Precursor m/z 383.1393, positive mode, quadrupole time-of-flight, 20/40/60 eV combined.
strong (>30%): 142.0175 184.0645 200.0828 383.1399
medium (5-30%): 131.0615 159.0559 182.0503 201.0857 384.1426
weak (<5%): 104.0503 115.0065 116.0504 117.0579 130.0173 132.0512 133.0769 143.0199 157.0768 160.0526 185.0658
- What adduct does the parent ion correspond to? [M+H]+
- what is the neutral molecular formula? C19H19ClN6O
- Compound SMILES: Cc1cc(NC(=O)c2nc(N3CCCC3)ncc2Cl)n(-c2ccccc2)n1
